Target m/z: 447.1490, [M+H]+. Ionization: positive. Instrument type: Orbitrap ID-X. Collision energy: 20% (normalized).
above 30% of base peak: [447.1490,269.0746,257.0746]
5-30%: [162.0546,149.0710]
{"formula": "C24H22N4O3S", "smiles": "CCN1C(=O)c2cccnc2Sc2cc(CNC(=O)c3ccc(NC(C)=O)cc3)ccc21", "name": "4-ACETAMIDO-N-[(6-ETHYL-5-OXO-5,6-DIHYDROPYRIDO[2,3-B][1,5]BENZOTHIAZEPIN-9-YL)METHYL]BENZAMIDE"}
